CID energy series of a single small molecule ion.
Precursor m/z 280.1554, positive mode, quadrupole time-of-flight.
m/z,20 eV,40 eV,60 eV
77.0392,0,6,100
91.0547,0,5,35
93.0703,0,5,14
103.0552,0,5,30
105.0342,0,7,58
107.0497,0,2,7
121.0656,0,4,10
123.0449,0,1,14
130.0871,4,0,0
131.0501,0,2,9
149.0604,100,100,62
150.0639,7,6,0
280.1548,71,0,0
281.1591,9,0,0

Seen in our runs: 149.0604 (C9H9O2+) tops the low-energy scan, 77.0392 (C6H5+) tops the high-energy scan.
ADDUCT	[M+H]+
FRAGMENTS	149.0604 C9H9O2+; 123.0449 C7H7O2+; 105.0342 C7H5O+; 103.0552 C8H7+; 93.0703 C7H9+; 91.0547 C7H7+; 77.0392 C6H5+
FORMULA	C15H21NO4
SMILES	C(c1cccc2c1OCCO2)N1CC(OC)CC1CO
